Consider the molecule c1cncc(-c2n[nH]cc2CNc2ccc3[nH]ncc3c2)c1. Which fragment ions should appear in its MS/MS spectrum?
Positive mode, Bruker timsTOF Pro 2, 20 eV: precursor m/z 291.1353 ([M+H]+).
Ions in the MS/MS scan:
over 30%: 291.136 [C16H15N6+]; 158.072 [C9H8N3+]; 134.072 [C7H8N3+] | 5 to 30%: 146.072 [C8H8N3+] | up to 5%: 274.109 [C16H12N5+]; 130.066
CCS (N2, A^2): 170.8
